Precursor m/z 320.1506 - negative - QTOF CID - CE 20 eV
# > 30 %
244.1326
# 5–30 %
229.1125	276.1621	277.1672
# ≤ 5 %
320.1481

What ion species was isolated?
[M-H]-
Which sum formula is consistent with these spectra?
C17H23NO5
Structure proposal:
C(C(=O)O)C1CC(OC)CN1C(=O)c1cc(C)c(OC)c(C)c1
Assigned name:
2-[4-methoxy-1-(4-methoxy-3,5-dimethylbenzoyl)pyrrolidin-2-yl]acetic acid
